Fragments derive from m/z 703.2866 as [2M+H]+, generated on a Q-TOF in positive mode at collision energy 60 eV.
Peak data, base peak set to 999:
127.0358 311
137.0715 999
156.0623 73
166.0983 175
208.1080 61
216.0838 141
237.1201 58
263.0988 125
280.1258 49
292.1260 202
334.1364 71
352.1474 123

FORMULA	C17H19F2N3O3
RDBE	9
SMILES	CC(C)c1cc(C(=O)N(CCC(=O)O)Cc2cccc(F)c2F)n[nH]1
